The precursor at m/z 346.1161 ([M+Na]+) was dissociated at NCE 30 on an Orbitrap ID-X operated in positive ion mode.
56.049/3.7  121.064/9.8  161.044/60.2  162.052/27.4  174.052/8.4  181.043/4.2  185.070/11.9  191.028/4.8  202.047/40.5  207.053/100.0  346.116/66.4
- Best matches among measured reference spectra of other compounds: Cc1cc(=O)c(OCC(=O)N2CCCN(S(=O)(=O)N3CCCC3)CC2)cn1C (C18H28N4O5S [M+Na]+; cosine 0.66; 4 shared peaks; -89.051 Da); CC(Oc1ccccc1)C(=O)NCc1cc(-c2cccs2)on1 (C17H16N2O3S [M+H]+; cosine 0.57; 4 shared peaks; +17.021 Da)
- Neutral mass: 323.1270
- Which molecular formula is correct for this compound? C18H17N3O3
- Peak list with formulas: 207.053 C11H8N2NaO+; 202.047 C9H9NNaO3+; 161.044 C7H8NNaO2+
- Connectivity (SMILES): Cc1cc(=O)c(OCC(=O)Nc2cccc3cccnc23)cn1C
